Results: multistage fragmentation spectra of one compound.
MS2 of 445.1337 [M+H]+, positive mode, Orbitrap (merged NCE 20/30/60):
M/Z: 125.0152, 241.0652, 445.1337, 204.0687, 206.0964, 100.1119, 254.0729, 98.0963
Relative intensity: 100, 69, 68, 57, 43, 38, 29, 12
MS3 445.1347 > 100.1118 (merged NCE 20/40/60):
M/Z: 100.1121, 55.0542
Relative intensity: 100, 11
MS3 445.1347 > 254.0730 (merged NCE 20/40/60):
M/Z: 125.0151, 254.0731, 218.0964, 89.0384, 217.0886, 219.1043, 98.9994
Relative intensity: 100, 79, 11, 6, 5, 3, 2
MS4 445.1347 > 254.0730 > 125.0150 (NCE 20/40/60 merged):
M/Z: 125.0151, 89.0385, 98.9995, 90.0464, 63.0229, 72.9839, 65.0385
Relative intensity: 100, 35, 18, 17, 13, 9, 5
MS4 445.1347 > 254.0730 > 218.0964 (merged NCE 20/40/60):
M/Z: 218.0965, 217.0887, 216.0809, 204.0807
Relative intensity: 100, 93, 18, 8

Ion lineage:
C23H26ClN2O3S+ -(C17H12ClNO3S)-> C6H14N+
Q: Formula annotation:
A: C23H25ClN2O3S
Q: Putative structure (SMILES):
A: CC1CCN(C(=O)CS(=O)(=O)c2cn(Cc3ccccc3Cl)c3ccccc23)CC1
